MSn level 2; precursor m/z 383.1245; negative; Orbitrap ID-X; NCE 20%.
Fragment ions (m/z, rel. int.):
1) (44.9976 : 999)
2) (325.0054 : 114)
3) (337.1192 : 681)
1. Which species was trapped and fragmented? [M+HCOO]-
2. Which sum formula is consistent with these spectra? C19H18N2O4
3. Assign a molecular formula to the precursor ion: C20H19N2O6-
4. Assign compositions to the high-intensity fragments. 337.1192 C19H17N2O4-
5. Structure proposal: COc1cc(OC)cc(C(=O)NCc2ccc(-c3ccoc3)nc2)c1
